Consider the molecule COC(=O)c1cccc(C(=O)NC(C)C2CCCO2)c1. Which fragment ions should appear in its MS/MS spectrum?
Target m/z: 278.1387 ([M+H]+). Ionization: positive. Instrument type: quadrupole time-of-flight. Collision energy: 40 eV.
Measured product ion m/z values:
75.023   6% "C6H3+"; 77.039   10% "C6H5+"; 79.054   6% "C6H7+"; 81.070   6% "C6H9+"; 99.081   3% "C6H11O+"; 103.018   23% "C7H3O+"; 105.034   3% "C7H5O+"; 107.050   7% "C7H7O+"; 119.013   4% "C7H3O2+"; 120.021   11% "C7H4O2+"; 135.045   91% "C8H7O2+"; 163.040   100% "C9H7O3+"; 180.066   5% "C9H10NO3+"
CCS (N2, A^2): 165.8
